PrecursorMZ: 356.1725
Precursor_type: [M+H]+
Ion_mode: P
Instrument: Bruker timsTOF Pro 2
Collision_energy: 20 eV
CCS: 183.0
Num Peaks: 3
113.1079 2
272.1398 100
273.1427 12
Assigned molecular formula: C18H21N5O3
Which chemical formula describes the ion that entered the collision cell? C18H22N5O3+
Major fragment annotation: 272.1398 C15H18N3O2+
Groups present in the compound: amide; tertiary amine; benzene ring; piperazine
Structure, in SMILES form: c12ccccc1onc2CC(=O)N1CCN(C(C)c2nc(C)no2)CC1
